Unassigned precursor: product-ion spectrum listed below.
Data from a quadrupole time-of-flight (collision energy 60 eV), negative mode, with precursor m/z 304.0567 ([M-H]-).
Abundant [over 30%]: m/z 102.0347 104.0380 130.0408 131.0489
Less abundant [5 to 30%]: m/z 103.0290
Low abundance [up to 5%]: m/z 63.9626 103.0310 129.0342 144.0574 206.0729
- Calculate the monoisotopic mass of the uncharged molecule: 305.0634
- Assign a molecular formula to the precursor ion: C14H11FN3O2S-
- Formula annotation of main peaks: 130.0408 C7H4N3-, 102.0347 C7H4N-
- Annotate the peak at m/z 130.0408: C7H4N3-
- From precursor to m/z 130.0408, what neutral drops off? C7H7FO2S
- Formula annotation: C14H12FN3O2S
- Total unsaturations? 10
- List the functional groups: aniline nitrogen, sulfonamide, benzene ring, pyrazole, aryl fluoride
- Proposed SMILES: O=S(=O)(Cc1ccccc1F)Nc1ccc2[nH]ncc2c1
